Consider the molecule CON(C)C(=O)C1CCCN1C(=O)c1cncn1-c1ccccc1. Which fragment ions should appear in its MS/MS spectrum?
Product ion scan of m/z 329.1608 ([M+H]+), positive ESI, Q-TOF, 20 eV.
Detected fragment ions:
144.0685[2.9] "C9H8N2+"
146.0968[18.2]
171.0556[42.6] "C10H7N2O+"
240.1133[47.7] "C14H14N3O+"
268.1087[7.7] "C15H14N3O2+"
314.1382[5.6] "C16H18N4O3+"
329.1613[100.0] "C17H21N4O3+"
Collision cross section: 176.1
